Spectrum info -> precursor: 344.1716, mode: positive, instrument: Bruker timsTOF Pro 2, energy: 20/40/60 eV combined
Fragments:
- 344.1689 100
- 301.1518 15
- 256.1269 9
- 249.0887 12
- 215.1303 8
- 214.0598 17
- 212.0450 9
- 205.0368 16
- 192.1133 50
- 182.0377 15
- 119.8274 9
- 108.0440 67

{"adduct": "[M+H]+", "formula": "C17H21N5O3", "smiles": "CN1C(=O)CCC(NC(=O)c2cc(C3CC3)no2)C1c1ccnn1C"}
